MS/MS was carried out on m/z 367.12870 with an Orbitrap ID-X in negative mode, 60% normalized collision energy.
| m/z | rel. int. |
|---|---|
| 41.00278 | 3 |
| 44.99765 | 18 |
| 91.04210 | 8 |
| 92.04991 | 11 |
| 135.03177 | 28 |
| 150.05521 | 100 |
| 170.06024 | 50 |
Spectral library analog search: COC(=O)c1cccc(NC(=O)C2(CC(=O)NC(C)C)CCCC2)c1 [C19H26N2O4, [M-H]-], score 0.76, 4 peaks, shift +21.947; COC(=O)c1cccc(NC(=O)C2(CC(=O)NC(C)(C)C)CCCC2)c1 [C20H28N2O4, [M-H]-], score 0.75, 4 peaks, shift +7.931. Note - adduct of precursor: [M+HCOO]-. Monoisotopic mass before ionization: 322.1317. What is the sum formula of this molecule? C19H18N2O3. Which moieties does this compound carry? ester; amide; methoxy; benzene ring; indole. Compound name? METHYL 3-[3-(1H-INDOL-4-YL)PROPANAMIDO]BENZOATE. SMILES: COC(=O)c1cccc(NC(=O)CCc2cccc3[nH]ccc23)c1.
